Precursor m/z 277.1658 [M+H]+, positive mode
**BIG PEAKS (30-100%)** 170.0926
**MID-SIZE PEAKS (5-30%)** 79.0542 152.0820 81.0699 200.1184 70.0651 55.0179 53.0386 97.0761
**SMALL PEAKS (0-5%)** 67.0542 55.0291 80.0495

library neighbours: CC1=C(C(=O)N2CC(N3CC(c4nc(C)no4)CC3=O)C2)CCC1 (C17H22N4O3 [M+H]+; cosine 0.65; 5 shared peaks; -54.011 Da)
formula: C14H20N4O2
fragments: 200.1184 C12H14N3+, 152.0820 C7H10N3O+, 81.0699 C6H9+, 79.0542 C6H7+, 70.0651 C4H8N+, 67.0542 C5H7+, 55.0179 C3H3O+, 53.0386 C4H5+
rdbe: 7
smiles: CC#CCCCC(=O)Nc1c(C(N)=O)n[nH]c1C(C)C
instrument: Orbitrap ID-X
collision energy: NCE 60
